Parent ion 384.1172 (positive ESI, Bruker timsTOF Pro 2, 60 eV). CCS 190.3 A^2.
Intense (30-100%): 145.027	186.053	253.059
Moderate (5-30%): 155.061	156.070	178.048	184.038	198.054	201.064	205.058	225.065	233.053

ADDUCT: [M+H]+
PRECURSOR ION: C17H17F3N3O4+
FORMULA: C17H16F3N3O4
SMILES: Cc1c(C(=O)N2CCOCC2C(=O)O)cnn1-c1cccc(C(F)(F)F)c1
